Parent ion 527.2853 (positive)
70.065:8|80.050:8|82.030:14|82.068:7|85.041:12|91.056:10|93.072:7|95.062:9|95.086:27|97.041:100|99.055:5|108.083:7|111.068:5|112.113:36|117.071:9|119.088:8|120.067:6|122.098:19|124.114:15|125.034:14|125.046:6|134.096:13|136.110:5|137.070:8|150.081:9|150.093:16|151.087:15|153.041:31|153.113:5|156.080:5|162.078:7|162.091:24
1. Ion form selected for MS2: [2M+H]+
2. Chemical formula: C12H17N5O2
3. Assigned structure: NC(=O)Cn1cc(C(=O)NCC2(C3CC3)CC2)nn1
4. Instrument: Bruker timsTOF Pro 2
5. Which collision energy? 60 eV
6. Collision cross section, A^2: 233.5
